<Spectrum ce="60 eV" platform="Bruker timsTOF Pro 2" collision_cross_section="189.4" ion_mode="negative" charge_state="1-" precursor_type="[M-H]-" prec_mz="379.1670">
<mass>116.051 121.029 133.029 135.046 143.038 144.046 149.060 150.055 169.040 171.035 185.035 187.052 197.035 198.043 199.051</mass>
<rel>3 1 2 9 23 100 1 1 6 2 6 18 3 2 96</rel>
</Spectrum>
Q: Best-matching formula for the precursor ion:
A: C22H23N2O4-
Q: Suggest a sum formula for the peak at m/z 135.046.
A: C8H7O2-
Q: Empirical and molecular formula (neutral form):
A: C22H24N2O4
Q: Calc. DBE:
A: 12
Q: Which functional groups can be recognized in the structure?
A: amide, benzene ring, pyridine
Q: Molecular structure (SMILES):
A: CCOc1ccc(CCNC(=O)c2c[nH]c(=O)c3ccccc23)cc1OCC
Q: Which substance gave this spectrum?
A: N-[2-(3,4-diethoxyphenyl)ethyl]-1-oxo-1,2-dihydroisoquinoline-4-carboxamide
